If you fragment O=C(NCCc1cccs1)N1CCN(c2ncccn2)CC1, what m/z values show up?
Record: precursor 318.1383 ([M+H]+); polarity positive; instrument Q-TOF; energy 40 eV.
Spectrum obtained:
HIGH: [122.072 [C6H8N3+]]
MID: [111.027 [C6H7S+] 148.088 [C8H10N3+] 149.083 [C7H9N4+] 165.114 [C8H13N4+] 191.094 [C9H11N4O+]]
LOW: [80.050 [C5H6N+] 95.061 [C5H7N2+] 133.064]
CCS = 165.5
